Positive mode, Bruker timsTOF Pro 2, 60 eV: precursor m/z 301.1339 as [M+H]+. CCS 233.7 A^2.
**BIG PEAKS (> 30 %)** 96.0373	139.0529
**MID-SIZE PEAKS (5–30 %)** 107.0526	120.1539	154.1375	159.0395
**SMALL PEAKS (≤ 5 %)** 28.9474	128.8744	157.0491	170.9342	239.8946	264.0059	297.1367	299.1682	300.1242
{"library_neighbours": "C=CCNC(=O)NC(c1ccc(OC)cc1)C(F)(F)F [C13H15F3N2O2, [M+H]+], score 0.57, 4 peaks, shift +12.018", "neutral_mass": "300.1274", "candidate_formulas": "C14H21ClF4 (-0.6 ppm), C17H17FN2O2 (-2.6 ppm), C13H13FN8 (+6.3 ppm); 37 CHNOPSFCl formulas within 10 ppm", "formula": "C17H17FN2O2", "fragments": "96.0373 C6H5F+", "smiles": "N1(Cc2ccc(OC)c(F)c2)CCNC(=O)c2ccccc21"}
